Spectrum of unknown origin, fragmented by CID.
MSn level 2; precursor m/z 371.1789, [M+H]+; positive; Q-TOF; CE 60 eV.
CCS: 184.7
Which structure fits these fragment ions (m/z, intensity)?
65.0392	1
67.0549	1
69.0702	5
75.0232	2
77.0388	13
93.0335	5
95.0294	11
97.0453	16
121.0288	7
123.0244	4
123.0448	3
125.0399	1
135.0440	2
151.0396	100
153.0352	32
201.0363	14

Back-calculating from [M+H]+, 371.1789 - 1.0073 yields a neutral mass of 370.1716 Da.
For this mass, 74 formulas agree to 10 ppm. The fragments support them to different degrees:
C12H28FN6O2PS 0.0 ppm, 96%
C11H24F2N8O2S +1.4 ppm, 96%
C18H24F2N2O4 +3.3 ppm, 100%
C14H23FN8OS +4.5 ppm, 100%
Tied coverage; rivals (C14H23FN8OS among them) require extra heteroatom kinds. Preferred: C18H24F2N2O4, +3.3 ppm, RDBE 7.
Can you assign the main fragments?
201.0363 C9H7F2O3+, loss of C9H18N2O
153.0352 C8H6FO2+, loss of C10H19FN2O2
123.0244 C7H4FO+, loss of C11H21FN2O3
121.0288 C7H5O2+, loss of C11H20F2N2O2
93.0335 C6H5O+, loss of C12H20F2N2O3
77.0388 C6H5+, loss of C12H20F2N2O4; phenyl
69.0702 C5H9+, loss of C13H16F2N2O4
Structure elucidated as O=C(NCc1cc2c(cc1OC(F)F)OCO2)N(CC1CCC1)C(C)C; its formula is C18H24F2N2O4.
